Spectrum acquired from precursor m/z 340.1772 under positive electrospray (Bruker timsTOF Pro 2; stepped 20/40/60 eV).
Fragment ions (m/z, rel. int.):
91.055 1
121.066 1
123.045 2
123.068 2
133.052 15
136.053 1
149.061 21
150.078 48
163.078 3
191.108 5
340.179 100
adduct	[M+H]+
formula	C18H21N5O2
smiles	Cn1cc2c(NCC(C)(C)c3ccc4c(c3)OCCO4)ncnc2n1
